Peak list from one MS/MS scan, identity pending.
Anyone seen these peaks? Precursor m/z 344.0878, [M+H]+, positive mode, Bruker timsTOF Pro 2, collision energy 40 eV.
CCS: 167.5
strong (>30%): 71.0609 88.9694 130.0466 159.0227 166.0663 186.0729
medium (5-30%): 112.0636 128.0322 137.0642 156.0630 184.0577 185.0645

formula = C14H15F2N3O3S
smiles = CCc1noc(CS(=O)C(C)C(=O)Nc2c(F)cccc2F)n1
